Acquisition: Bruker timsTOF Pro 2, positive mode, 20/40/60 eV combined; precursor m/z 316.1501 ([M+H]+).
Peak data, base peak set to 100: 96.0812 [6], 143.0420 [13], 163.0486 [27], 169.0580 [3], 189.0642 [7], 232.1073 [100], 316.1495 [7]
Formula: C12H16F3N7
Groups: tertiary amine, piperidine, imidazole, trifluoromethyl
Smiles: c1(CN2CCCC(c3ncc(C(F)(F)F)[nH]3)C2)nnnn1C
Name: 1-[(1-methyl-1H-1,2,3,4-tetrazol-5-yl)methyl]-3-[5-(trifluoromethyl)-1H-imidazol-2-yl]piperidine
